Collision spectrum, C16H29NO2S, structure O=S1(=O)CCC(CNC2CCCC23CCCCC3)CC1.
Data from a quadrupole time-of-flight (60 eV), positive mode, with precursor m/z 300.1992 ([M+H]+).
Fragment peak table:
65.039 3 C5H5+
67.054 20 C5H7+
77.039 10 C6H5+
79.055 44 C6H7+
81.070 100 C6H9+
93.071 8 C7H9+
95.086 55 C7H11+
147.048 5 C6H11O2S+
CCS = 172.7
